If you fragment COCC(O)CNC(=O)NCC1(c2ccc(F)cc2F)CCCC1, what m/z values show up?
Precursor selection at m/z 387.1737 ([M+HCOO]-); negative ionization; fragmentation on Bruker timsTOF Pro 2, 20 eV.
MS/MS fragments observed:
dominant (>30%) at m/z 130.050 [C5H8NO3-].
intermediate (5-30%) at m/z 190.103 [C12H13FN-]; 341.167 [C17H23F2N2O3-]; 387.174.
minor (<5%) at m/z 321.161 [C17H22FN2O3-].
CCS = 186.1
